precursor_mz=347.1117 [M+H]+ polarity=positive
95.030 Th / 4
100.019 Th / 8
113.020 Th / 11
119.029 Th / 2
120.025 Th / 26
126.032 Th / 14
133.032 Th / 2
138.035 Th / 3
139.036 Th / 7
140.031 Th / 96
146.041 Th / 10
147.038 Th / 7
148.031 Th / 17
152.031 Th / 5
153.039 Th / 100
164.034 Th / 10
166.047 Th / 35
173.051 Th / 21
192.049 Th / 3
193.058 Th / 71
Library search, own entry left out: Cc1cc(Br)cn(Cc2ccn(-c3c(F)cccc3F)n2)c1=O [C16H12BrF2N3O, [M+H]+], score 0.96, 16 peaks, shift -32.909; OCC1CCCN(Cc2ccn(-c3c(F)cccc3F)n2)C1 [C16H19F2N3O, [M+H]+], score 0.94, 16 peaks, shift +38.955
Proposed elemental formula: C17H13F3N4O
Key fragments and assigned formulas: 193.058 C10H7F2N2+, 173.051 C10H6FN2+, 146.041 C9H5FN+, 120.025 C7H3FN+, 113.020 C6H3F2+
Report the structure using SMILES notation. NC(=O)c1ccc(NCc2ccn(-c3c(F)cccc3F)n2)cc1F
Instrument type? Bruker timsTOF Pro 2
Collision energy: 60 eV
Collision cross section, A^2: 182.9
